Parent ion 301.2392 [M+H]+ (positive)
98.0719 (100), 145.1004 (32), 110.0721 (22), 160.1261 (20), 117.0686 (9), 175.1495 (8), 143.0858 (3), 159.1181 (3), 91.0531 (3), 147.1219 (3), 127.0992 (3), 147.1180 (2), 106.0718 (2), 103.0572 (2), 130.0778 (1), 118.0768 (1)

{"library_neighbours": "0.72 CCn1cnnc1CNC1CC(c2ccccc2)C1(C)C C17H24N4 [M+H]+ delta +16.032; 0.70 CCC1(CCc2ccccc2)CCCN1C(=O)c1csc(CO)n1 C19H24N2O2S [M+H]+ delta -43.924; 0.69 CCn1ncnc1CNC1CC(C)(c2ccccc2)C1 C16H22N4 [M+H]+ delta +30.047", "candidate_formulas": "C18H28N4 (+1.8 ppm), C17H32O4 (+6.2 ppm), C15H32N4S (-9.5 ppm); 6 CHNOPSFCl formulas within 10 ppm", "formula": "C18H28N4", "groups": "secondary amine, benzene ring", "smiles": "Cc1nnc(CNC(C)(C)c2ccc(C(C)(C)C)cc2)n1C", "name": "[2-(4-tert-butylphenyl)propan-2-yl][(4,5-dimethyl-4H-1,2,4-triazol-3-yl)methyl]amine", "instrument": "Bruker timsTOF Pro 2", "collision_energy": "60 eV", "ccs": "172.7"}
